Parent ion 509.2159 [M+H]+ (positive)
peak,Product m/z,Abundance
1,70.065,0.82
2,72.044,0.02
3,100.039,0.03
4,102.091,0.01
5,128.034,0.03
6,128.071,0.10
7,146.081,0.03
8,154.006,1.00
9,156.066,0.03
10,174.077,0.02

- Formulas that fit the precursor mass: C24H33ClN4O6 (-0.5 ppm), C22H34F6O4S (+0.8 ppm), C20H40ClF2N2O4PS (-3.3 ppm); 168 CHNOPSFCl formulas within 5 ppm
- Molecular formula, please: C24H33ClN4O6
- Label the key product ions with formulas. 154.006 C7H5ClNO+; 146.081 C6H12NO3+; 128.071 C6H10NO2+; 128.034 C5H6NO3+; 70.065 C4H8N+
- Assigned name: Belnacasan
- Which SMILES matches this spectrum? CCOC1OC(=O)CC1NC(=O)C1CCCN1C(=O)C(NC(=O)c1ccc(N)c(Cl)c1)C(C)(C)C
- Instrument: Orbitrap ID-X
- CE: 60% (normalized)
